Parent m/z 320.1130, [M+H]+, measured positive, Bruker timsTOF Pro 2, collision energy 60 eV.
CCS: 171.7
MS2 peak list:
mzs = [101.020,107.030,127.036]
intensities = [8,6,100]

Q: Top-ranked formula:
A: C14H19F2NO3S
Q: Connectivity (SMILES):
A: CCCS(=O)(=O)CC(=O)NCC(C)c1ccc(F)c(F)c1
Q: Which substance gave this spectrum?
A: N-[2-(3,4-difluorophenyl)propyl]-2-(propane-1-sulfonyl)acetamide
